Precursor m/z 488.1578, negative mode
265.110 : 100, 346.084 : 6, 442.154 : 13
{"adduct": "[M+HCOO]-", "formula": "C24H21N5O4", "neutral_losses": "CH2O2 (formic acid from the adduct) to 442.154", "rdbe": "17", "smiles": "Cc1cc(C)n(-c2nc(-c3ccccc3)cc(=O)n2CC(=O)Nc2ccc3c(c2)OCO3)n1", "instrument": "Orbitrap ID-X", "collision_energy": "NCE 20"}
